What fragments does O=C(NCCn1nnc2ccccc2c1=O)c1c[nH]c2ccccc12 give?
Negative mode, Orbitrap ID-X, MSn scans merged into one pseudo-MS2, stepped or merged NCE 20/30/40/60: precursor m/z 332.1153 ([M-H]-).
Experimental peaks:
41.9983 9 | 50.0035 6 | 64.0066 2 | 64.0192 3 | 65.0144 14 | 90.0349 51
118.0298 28 | 141.0458 100 | 146.0356 31 | 154.0536 4 | 155.0614 43 | 185.0717 46
332.1149 6
